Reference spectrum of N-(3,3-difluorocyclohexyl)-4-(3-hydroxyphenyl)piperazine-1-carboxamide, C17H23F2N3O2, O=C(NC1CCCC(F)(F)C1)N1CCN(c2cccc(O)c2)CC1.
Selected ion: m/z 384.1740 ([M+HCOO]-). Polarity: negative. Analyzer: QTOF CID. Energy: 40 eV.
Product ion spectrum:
strong (>30%): 177.104
medium (5-30%): 120.046 338.169
weak (<5%): 108.046
Collision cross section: 183.3
